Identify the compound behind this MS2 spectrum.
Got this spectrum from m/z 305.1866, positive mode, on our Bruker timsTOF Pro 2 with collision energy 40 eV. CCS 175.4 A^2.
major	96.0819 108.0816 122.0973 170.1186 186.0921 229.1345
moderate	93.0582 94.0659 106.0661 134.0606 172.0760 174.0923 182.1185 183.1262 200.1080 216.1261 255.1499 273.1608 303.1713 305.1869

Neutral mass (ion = [M+H]+): 305.1866 - 1.0073 = 304.1793 Da.
We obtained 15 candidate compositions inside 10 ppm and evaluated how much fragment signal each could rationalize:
C17H24N2O3 +2.1 ppm, 98%
C11H25N6O2P +5.5 ppm, 92%
C10H21FN8O2 +7.1 ppm, 97%
Equal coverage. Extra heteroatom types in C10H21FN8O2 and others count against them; C17H24N2O3 stands (+2.1 ppm, RDBE 7).
Fragment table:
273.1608 C16H21N2O2+, loss of methanol (CH4O)
229.1345 C14H17N2O+, loss of C3H8O2
200.1080 C13H14NO+, loss of C4H11NO2
186.0921 C12H12NO+, loss of C5H13NO2
174.0923 C11H12NO+, loss of C6H13NO2
170.1186 C9H16NO2+, loss of C8H9NO
122.0973 C8H12N+, loss of C9H13NO3
108.0816 C7H10N+, loss of C10H15NO3
96.0819 C6H10N+, loss of C11H15NO3
Each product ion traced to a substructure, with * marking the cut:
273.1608 *CC(O)CN1CCC(c2nc3cccc(C)c3o2)CC1
229.1345 *CN1CCC(c2nc3cccc(C)c3o2)CC1
200.1080 *CCC(CC*)c1nc2cccc(C)c2o1
170.1186 *C1CCN(CC(O)COC)CC1
Confirmed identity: (2S)-1-methoxy-3-[4-(7-methyl-1,3-benzoxazol-2-yl)piperidin-1-yl]propan-2-ol, C17H24N2O3, COCC(O)CN1CCC(c2nc3cccc(C)c3o2)CC1
